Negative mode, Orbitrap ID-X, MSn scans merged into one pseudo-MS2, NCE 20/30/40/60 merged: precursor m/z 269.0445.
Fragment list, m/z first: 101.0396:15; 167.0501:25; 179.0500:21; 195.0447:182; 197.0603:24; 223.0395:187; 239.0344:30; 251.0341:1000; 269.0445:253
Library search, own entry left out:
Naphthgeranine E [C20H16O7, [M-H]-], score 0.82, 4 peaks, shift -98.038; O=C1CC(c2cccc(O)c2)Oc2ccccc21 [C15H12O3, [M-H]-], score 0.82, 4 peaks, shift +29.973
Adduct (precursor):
[M-H]-
Proposed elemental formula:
C15H10O5
Interpreted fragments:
251.0341 C15H7O4-, 223.0395 C14H7O3-, 195.0447 C13H7O2-
State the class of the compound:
Benzenoids > Anthracenes > Anthraquinones
Where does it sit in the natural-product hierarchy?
Polyketides > Polycyclic aromatic polyketides > Anthraquinones and anthrones
Title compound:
Lucidin
Inferred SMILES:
O=C1c2ccccc2C(=O)c2c1cc(O)c(CO)c2O
